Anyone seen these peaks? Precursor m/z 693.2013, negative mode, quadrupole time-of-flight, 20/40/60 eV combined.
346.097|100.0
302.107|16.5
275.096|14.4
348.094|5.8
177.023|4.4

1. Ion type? [2M-H]-
2. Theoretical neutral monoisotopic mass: 347.1037
3. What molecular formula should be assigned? C17H18ClN3O3
4. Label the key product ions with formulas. 346.097 C17H17ClN3O3-; 302.107 C16H17ClN3O-; 177.023 C9H6ClN2-
5. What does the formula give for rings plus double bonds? 10
6. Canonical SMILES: n1(-c2ccccc2Cl)cc(C(=O)N2CC(C)C(C)(C(=O)O)C2)cn1
7. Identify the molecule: rac-(3R,4R)-1-[1-(2-chlorophenyl)-1H-pyrazole-4-carbonyl]-3,4-dimethylpyrrolidine-3-carboxylic acid
